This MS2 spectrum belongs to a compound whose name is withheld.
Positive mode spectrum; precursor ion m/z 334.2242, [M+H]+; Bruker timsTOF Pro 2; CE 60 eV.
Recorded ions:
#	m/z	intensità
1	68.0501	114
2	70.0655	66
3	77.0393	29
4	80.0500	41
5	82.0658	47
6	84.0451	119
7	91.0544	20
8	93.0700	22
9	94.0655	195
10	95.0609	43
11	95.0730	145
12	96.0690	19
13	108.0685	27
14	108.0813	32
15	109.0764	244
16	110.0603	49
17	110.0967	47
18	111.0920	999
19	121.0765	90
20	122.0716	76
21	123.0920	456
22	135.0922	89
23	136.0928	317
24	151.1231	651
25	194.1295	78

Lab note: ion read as [M+H]+, so M = 334.2242 - 1.0073 = 333.2169 Da.
For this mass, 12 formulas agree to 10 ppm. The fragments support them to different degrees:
C17H27N5O2 +1.3 ppm, 92%
C14H28FN5O3 -2.1 ppm, 83%
C15H26F3N5 +8.7 ppm, 86%
C12H25F2N9 -9.5 ppm, 86%
m/z 84.0451 fits C4H6NO+ from C17H27N5O2 but has no sub-formula in C15H26F3N5.
Assigned: C17H27N5O2; ppm error +1.3; rings + double bonds 7.
Which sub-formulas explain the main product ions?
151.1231 C9H15N2+, loss of C8H13N3O2
123.0920 C7H11N2+, loss of C10H17N3O2
111.0920 C6H11N2+, loss of C11H17N3O2
109.0764 C6H9N2+, loss of C11H19N3O2
94.0655 C6H8N+, loss of C11H20N4O2
84.0451 C4H6NO+, loss of C13H22N4O
68.0501 C4H6N+, loss of C13H22N4O2
The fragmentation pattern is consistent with CCC(NC(=O)N(C)Cc1c(C)noc1C)c1c(C)nn(C)c1C, formula C17H27N5O2.
